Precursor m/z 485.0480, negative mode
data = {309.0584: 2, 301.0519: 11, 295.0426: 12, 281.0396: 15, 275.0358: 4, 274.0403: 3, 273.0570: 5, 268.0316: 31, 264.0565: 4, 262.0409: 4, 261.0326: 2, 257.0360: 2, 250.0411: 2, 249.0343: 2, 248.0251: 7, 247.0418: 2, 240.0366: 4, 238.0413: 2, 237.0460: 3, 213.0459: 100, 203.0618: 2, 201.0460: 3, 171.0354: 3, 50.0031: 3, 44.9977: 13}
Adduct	[M+HCOO]-
Formula	C18H12ClF3N4O4
Class	Quinolines and derivatives / Quinoline carboxylic acids
Groups	carboxylic acid; alcohol; aniline nitrogen; benzene ring; pyridine; aryl fluoride; aryl chloride
Smiles	Nc1nc(-n2cc(C(=O)O)c(=O)c3cc(F)c(N4CC(O)C4)c(Cl)c32)c(F)cc1F
Name	Delafloxacin
Instrument	Orbitrap ID-X
Collision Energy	60% (normalized)
